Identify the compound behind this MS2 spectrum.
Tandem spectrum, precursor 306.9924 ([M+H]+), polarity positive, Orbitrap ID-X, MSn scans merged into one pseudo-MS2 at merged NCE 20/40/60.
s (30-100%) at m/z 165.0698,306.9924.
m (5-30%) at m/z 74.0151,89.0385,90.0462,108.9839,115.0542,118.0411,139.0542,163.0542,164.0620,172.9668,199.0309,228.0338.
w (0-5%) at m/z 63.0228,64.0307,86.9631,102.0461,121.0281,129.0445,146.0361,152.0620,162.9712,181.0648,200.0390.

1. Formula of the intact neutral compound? C15H8Cl2O3
2. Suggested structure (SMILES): O=c1cc(Oc2c(Cl)cccc2Cl)c2ccccc2o1
3. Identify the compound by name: 4-(2,6-dichlorophenoxy)-2H-chromen-2-one
